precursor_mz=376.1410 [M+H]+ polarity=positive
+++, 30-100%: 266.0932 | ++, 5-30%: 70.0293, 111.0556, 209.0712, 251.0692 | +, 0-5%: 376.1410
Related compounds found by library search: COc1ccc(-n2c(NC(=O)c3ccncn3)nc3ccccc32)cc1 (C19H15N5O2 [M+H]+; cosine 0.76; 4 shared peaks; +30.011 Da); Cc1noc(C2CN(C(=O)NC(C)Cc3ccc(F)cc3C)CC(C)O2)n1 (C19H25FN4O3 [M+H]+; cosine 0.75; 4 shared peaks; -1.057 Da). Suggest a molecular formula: C20H17N5O3. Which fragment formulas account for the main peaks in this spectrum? 266.0932 C15H12N3O2+, 209.0712 C13H9N2O+, 111.0556 C5H7N2O+. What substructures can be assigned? amide; methoxy; benzene ring; imidazole; pyrimidine. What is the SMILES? COc1cc(C(=O)Nc2nc3ccccc3n2-c2ccccc2OC)ncn1. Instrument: Bruker timsTOF Pro 2. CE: 40 eV. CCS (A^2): 186.6.
